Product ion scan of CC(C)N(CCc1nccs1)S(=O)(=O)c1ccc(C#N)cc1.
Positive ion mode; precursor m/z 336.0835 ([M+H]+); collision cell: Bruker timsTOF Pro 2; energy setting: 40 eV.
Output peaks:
strong (>30%): 100.022 102.034 112.022 126.025 165.997
medium (5-30%): 98.007 99.014 125.018 130.041 195.023 294.038
weak (<5%): 120.045 150.002
Collision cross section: 175.0
